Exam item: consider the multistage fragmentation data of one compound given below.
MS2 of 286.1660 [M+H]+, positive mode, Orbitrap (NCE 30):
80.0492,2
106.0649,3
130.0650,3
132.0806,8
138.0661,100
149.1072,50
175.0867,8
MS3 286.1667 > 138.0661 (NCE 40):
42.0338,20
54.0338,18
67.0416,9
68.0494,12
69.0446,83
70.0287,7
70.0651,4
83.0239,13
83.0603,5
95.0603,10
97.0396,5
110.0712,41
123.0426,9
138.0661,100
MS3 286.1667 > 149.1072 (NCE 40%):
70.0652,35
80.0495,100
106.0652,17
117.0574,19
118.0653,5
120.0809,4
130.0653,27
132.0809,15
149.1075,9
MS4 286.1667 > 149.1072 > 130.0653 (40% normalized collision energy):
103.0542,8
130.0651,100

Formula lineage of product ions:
C15H20N5O+ -(C9H12N2)-> C6H8N3O+
C15H20N5O+ -(C6H7N3O)-> C9H13N2+ -(H5N)-> C9H8N+
Question: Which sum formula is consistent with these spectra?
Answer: C15H19N5O
Question: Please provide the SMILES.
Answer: Cc1cc(NC(=O)N2CCCC2c2cccnc2)n(C)n1
